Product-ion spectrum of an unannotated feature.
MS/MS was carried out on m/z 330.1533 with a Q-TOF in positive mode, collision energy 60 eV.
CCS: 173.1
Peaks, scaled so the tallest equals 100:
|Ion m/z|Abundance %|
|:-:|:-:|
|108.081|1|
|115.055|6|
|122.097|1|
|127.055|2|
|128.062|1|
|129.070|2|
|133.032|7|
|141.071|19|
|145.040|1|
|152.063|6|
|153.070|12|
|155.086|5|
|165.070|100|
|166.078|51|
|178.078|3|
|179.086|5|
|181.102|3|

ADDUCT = [M+H]+
FORMULA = C19H23NO2S
SMILES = O=S1(=O)CCC(CN2CCCC2c2cccc3ccccc23)C1
